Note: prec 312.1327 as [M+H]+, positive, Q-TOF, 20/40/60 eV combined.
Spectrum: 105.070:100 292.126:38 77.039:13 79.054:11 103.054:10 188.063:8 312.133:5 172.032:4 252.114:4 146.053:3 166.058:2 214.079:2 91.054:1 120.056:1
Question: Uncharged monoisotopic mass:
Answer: 311.1245
Question: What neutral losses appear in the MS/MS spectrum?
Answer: FH (hydrogen fluoride) to 292.126
Question: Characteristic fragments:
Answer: 77.039 = phenyl
Question: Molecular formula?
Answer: C15H16F3N3O
Question: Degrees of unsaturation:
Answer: 8
Question: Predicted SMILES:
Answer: CC(CC(=O)Nc1cn(C)nc1C(F)(F)F)c1ccccc1
Question: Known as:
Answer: N-[1-methyl-3-(trifluoromethyl)-1H-pyrazol-4-yl]-3-phenylbutanamide
